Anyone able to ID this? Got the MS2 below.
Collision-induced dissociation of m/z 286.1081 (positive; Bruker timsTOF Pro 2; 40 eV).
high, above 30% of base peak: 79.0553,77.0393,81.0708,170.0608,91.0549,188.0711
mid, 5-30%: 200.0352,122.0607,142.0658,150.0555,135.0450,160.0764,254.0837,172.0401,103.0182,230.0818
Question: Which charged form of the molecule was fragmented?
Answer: [M+H]+
Question: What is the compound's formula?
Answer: C16H15NO4
Question: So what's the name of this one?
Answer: methyl 4-(1,3-dioxo-2,3,3a,4,7,7a-hexahydro-1H-isoindol-2-yl)benzoate
Question: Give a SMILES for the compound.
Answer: C1=CCC2C(=O)N(c3ccc(C(=O)OC)cc3)C(=O)C2C1
